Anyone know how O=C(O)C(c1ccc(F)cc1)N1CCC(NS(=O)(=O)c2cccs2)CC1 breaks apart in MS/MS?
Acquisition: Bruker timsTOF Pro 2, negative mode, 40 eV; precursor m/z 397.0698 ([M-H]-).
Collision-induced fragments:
(82.9960,71) | (96.9993,60) | (136.0566,28) | (146.9584,138) | (161.9691,163) | (187.9849,117)
(243.0270,79) | (353.0802,1000)
CCS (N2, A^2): 185.9
